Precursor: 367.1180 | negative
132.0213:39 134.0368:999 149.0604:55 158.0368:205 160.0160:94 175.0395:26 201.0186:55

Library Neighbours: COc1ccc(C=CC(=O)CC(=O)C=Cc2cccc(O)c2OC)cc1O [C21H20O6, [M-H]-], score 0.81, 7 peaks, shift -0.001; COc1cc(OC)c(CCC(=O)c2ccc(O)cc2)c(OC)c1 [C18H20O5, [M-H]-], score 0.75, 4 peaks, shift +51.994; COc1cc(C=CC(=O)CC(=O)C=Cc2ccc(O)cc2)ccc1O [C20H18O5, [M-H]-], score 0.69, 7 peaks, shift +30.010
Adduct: [M-H]-
Candidate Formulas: C16H27Cl2FN2S (-0.9 ppm), C21H20O6 (-1.9 ppm), C15H29O4PS2 (+2.1 ppm), C12H19F3N6O2S (+2.8 ppm), C22H24OS2 (-4.3 ppm); 54 CHNOPSFCl formulas within 5 ppm
Formula: C21H20O6
Rdbe: 12
Class: Linear diarylheptanoids
Np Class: Shikimates and Phenylpropanoids > Diarylheptanoids > Linear diarylheptanoids
Smiles: COc1cc(C=CC(=O)CC(=O)C=Cc2ccc(O)c(OC)c2)ccc1O
Name: curcumin
Main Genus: Curcuma
Instrument: Orbitrap ID-X
Collision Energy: 60% (normalized)
